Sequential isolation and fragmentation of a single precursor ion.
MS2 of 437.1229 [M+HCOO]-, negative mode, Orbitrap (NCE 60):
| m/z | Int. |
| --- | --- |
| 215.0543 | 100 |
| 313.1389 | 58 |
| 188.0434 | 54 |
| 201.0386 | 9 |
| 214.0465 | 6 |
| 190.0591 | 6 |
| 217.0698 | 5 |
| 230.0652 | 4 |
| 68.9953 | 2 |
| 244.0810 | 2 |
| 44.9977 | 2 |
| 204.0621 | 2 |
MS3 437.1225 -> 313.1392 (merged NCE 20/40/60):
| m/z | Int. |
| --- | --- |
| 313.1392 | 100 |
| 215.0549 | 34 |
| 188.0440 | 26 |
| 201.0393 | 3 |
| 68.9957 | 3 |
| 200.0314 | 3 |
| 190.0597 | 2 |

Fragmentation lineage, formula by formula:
C15H20F3N6O4S- -(C2H4O4S)-> C13H16F3N6-
Question: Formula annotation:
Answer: C14H19F3N6O2S
Question: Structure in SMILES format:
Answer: c1(NCC2CCCN2S(C)(=O)=O)nn2c(C(F)(F)F)nnc2c(C)c1C
